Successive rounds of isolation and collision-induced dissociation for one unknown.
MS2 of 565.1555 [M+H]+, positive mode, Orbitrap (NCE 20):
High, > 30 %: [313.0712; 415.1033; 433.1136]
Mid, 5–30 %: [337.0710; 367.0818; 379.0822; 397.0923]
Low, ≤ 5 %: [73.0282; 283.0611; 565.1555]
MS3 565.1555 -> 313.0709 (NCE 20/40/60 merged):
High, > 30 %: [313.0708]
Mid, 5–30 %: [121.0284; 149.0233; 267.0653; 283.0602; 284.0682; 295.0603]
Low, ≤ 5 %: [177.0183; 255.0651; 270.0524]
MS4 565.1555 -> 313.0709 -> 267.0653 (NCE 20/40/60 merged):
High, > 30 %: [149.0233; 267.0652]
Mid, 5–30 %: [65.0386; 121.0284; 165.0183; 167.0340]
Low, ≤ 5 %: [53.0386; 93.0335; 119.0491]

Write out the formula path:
C26H29O14+ -(C9H16O8)-> C17H13O6+ -(CH2O2)-> C16H11O4+
Which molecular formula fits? C26H28O14. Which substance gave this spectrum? Isovitexin 2''-O-arabinoside. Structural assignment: O=c1cc(-c2ccc(O)cc2)oc2cc(O)c(C3OC(CO)C(O)C(O)C3OC3OCC(O)C(O)C3O)c(O)c12.
